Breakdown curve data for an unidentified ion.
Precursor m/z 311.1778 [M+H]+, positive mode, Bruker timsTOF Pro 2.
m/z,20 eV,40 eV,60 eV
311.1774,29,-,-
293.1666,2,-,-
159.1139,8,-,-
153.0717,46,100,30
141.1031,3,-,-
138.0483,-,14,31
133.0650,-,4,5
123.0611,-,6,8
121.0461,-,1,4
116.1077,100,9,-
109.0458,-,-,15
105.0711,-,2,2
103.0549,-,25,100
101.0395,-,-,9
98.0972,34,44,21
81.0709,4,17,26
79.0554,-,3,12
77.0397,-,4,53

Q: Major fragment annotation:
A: 153.0717 C9H10FO+; 138.0483 C8H7FO+; 116.1077 C6H14NO+; 109.0458 C7H6F+; 98.0972 C6H12N+; 81.0709 C6H9+
Q: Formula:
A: C16H23FN2O3
Q: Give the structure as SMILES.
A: COc1cccc(F)c1C(C)NC(=O)NC1CCCCC1O
